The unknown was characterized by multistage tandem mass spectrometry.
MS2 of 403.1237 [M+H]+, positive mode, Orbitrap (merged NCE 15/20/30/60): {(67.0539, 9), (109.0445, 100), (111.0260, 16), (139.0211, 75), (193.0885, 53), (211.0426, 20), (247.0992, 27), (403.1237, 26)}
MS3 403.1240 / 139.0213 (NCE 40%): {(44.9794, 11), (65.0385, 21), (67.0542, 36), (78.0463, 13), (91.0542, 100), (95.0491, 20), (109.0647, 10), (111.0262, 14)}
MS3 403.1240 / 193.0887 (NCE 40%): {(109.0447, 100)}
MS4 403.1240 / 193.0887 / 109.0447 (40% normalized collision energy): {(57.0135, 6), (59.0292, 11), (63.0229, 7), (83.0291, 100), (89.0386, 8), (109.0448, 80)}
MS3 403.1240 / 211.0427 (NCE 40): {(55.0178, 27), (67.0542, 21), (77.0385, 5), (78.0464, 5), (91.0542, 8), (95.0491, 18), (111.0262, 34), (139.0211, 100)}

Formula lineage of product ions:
C19H20FN4O3S+, minus C12H13FN4O2 gives C7H7OS+
C19H20FN4O3S+, minus C10H10O3S gives C9H10FN4+, minus C2H4N4 gives C7H6F+
C19H20FN4O3S+, minus C9H9FN4 gives C10H11O3S+
- Elemental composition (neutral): C19H19FN4O3S
- Tentative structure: Cc1ccc(S(=O)(=O)CCC(=O)Nc2ncn(Cc3cccc(F)c3)n2)cc1
